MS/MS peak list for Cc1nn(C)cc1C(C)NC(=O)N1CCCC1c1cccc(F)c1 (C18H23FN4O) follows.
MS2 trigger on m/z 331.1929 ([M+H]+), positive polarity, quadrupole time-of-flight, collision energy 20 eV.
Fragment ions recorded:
{picco 97.0768 int. 43 <C5H9N2+>; picco 123.0923 int. 100; picco 149.0767 int. 15 <C10H10F+>; picco 166.0986 int. 19 <C8H12N3O+>; picco 192.0825 int. 72 <C11H11FNO+>; picco 209.1093 int. 11 <C11H14FN2O+>; picco 235.1247 int. 27 <C13H16FN2O+>; picco 331.1937 int. 65 <C18H24FN4O+>}
CCS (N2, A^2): 177.6
